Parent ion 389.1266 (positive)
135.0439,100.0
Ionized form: [M+H]+. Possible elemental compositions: C19H13FN8O (-0.8 ppm), C11H22F6N4S2 (+0.8 ppm), C20H21ClN2O4 (+0.9 ppm), C12H22ClF5N2O4 (+1.3 ppm), C15H22Cl2N6O2 (+3.1 ppm); 73 CHNOPSFCl formulas within 5 ppm. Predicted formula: C20H21ClN2O4. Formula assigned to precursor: C20H22ClN2O4+. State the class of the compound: Organoheterocyclic compounds / Benzodioxoles. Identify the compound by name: fipexide. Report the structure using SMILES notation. O=C(COc1ccc(Cl)cc1)N1CCN(Cc2ccc3c(c2)OCO3)CC1. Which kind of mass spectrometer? Orbitrap ID-X. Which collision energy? NCE 20%.
